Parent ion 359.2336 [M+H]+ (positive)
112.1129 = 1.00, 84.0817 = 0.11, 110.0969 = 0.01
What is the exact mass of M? 358.2256
Formulas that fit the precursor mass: C14H30N8OS (0.0 ppm), C21H30N2O3 (+1.9 ppm), C19H32F2N2S (+2.5 ppm), C17H26N8O (+9.4 ppm), C13H31FN4O6 (+9.9 ppm); 29 CHNOPSFCl formulas within 10 ppm
Molecular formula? C21H30N2O3
State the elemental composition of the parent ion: C21H31N2O3+
Product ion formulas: 112.1129 C7H14N+, 84.0817 C5H10N+
Name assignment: 7-(2-{ethyl[(1-ethylpyrrolidin-2-yl)methyl]amino}ethoxy)-4-methyl-2H-chromen-2-one
What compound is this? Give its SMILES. CCN(CCOc1ccc2c(C)cc(=O)oc2c1)CC1CCCN1CC
Instrument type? Bruker timsTOF Pro 2
CE: 40 eV
CCS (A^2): 187.1
